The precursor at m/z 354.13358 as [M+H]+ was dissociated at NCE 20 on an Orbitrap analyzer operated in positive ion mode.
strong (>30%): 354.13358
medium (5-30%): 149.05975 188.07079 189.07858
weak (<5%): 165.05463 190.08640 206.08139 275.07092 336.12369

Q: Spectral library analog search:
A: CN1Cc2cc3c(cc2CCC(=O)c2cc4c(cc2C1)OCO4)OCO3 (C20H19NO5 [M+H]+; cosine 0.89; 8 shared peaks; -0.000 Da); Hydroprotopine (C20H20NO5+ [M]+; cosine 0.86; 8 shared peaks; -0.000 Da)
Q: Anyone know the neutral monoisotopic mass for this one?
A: 353.1263
Q: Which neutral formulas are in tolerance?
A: C20H19NO5 (-0.1 ppm), C16H15F4N5 (-0.2 ppm), C9H23F3N5O2PS (+0.2 ppm), C21H15N5O (-3.8 ppm); 38 CHNOPSFCl formulas within 5 ppm
Q: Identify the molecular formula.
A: C20H19NO5
Q: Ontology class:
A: Alkaloids and derivatives > Protopine alkaloids
Q: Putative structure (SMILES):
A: CN1CCc2cc3c(cc2C(=O)Cc2ccc4c(c2C1)OCO4)OCO3
Q: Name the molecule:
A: protopine
Q: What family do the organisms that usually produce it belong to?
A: Papaveraceae
